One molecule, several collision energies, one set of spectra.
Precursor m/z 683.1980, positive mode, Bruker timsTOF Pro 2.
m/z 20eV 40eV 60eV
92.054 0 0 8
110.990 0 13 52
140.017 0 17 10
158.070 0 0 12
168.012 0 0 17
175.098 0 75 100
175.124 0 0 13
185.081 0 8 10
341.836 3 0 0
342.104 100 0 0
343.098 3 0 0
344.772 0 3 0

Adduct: [2M+H]+
Fragments: 175.098 C9H11N4+, 140.017 C6H6NOS+, 110.990 C5H3OS+
Formula: C16H15N5O2S
Name: N-{1-[(pyridin-2-yl)methyl]-1H-pyrazol-4-yl}-2-[(thiophen-3-yl)formamido]acetamide
Smiles: O=C(CNC(=O)c1ccsc1)Nc1cnn(Cc2ccccn2)c1
